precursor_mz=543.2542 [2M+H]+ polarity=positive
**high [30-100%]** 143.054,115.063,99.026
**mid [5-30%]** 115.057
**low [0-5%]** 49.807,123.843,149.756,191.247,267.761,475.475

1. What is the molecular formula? C13H21NO3S
2. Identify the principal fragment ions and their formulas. 143.054 C7H11OS+, 115.063 C5H9NO2+, 115.057 C6H11S+, 99.026 C5H7S+
3. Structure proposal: O=C(O)C1CCCCN1C(=O)CC1CCSCC1
4. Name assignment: (2R)-1-[2-(thian-4-yl)acetyl]piperidine-2-carboxylic acid
5. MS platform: Bruker timsTOF Pro 2
6. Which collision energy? 60 eV
7. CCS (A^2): 217.8
